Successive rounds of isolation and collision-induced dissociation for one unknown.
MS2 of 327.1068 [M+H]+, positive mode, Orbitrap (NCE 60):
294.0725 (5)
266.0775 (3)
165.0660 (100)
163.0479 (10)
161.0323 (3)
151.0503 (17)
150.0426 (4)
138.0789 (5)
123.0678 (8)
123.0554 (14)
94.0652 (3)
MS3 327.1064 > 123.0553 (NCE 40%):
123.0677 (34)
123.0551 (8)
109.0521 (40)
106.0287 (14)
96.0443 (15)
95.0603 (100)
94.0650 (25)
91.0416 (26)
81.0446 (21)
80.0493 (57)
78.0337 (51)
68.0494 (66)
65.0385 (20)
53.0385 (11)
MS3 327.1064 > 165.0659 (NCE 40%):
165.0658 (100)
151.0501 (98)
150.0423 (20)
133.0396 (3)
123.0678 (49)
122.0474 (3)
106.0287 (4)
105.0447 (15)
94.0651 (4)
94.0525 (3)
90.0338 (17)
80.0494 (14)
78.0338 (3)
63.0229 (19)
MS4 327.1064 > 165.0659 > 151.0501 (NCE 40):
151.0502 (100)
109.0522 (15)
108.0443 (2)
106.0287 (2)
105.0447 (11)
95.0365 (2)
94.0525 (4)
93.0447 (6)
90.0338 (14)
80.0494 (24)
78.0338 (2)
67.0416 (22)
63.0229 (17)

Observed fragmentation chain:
C14H14F3N4O2+ -(C8H7F3N2O)-> C6H7N2O+
C14H14F3N4O2+ -(C6H5F3N2)-> C8H9N2O2+ -(CH2)-> C7H7N2O2+
From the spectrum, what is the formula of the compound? C14H13F3N4O2
Canonical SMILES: O=C(NCc1ccnc(OC)c1)c1cc(C(F)(F)F)nc(C)n1
Common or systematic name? N-[(2-Methoxypyridin-4-yl)methyl]-2-methyl-6-(trifluoromethyl)pyrimidine-4-carboxamide
